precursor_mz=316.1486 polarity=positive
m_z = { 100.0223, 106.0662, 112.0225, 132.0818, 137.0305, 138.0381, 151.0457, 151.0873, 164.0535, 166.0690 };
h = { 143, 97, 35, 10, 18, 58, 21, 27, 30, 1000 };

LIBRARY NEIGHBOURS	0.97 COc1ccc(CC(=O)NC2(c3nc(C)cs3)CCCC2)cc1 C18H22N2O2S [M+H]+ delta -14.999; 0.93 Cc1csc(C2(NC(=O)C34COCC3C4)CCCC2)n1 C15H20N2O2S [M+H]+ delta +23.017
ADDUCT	[M+H]+
CANDIDATE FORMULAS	C9H23ClFN7S (+1.6 ppm), C17H21N3OS (+2.5 ppm), C11H21ClF3N5 (-7.7 ppm), C17H18FN3O2 (+9.6 ppm); 35 CHNOPSFCl formulas within 10 ppm
FORMULA	C17H21N3OS
FRAGMENTS	166.0690 C9H12NS+, 106.0662 C7H8N+, 100.0223 C4H6NS+
SMILES	Cc1csc(C2(NC(=O)CCc3ccncc3)CCCC2)n1
INSTRUMENT	Bruker timsTOF Pro 2
COLLISION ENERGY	40 eV
CCS	169.9
